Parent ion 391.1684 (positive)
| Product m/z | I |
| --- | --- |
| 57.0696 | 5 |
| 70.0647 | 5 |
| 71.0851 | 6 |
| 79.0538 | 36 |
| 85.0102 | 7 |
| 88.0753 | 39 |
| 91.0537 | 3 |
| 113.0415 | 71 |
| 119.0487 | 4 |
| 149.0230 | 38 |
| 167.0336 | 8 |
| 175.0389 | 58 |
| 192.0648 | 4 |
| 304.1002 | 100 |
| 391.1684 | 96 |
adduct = [M+H]+
neutral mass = 390.1613
formula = C20H26N2O4S
fragments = 304.1002 C16H18NO3S+, 192.0648 C10H10NO3+, 175.0389 C10H7O3+, 113.0415 C6H9S+, 88.0753 C4H10NO+, 85.0102 C4H5S+, 70.0647 C4H8N+, 57.0696 C4H9+
neutral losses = C4H9NO (morpholine) to 304.1002
smiles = COc1cccc2cc(C(=O)NCC3(N4CCOCC4)CCSCC3)oc12
instrument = Orbitrap ID-X
collision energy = merged NCE 20/30/60
